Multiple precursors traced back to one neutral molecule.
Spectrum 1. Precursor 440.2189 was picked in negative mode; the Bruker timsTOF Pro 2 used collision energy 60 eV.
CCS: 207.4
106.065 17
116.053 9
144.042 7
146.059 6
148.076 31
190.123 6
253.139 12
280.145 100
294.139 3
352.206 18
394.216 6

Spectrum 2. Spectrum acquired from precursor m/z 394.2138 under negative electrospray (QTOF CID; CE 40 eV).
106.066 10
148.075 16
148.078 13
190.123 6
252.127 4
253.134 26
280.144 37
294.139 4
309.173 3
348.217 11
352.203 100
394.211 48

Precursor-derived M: 395.2207 from 440.2189 as [M+HCOO]-, 395.2211 from 394.2138 as [M-H]-.
FORMULA	C23H29N3O3
FRAGMENTS	from the [M-H]- precursor, 352.203 C21H26N3O2-; 280.144 C17H18N3O-; 253.134 C16H17N2O-; 148.078 C9H10NO-; 106.066 C7H8N-
SMILES	CC(=O)Nc1cc(C(=O)NCc2cccc(CN3CCOC(C)C3)c2)ccc1C
NAME	3-acetamido-4-methyl-N-({3-[(2-methylmorpholin-4-yl)methyl]phenyl}methyl)benzamide
